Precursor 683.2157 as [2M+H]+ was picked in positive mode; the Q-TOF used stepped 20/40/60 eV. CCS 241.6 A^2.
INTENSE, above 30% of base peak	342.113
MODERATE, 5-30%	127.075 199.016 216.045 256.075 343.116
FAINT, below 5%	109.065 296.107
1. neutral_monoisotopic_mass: 341.1045
2. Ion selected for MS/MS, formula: C28H39N6O10S2+
3. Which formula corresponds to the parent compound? C14H19N3O5S
4. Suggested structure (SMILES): CNS(=O)(=O)c1ccc(C(=O)NC2(C)CC(C)(C)OC2=O)cn1
